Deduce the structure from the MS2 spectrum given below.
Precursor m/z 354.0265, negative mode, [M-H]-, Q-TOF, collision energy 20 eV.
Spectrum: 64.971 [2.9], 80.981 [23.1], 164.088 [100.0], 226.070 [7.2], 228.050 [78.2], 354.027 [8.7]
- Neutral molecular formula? C15H14FNO4S2
- Resolved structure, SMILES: Cc1cc(F)c2c(c1)CCCN2S(=O)(=O)c1cc(C(=O)O)cs1
